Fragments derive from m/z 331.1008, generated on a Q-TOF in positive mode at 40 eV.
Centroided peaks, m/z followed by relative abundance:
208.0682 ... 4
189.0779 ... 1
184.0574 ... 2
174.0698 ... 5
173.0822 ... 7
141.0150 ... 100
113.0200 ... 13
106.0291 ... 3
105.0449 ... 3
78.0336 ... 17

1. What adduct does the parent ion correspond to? [M+H]+
2. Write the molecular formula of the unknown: C16H12F2N4O2
3. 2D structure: O=C(NCCc1noc(-c2ccccn2)n1)c1cccc(F)c1F
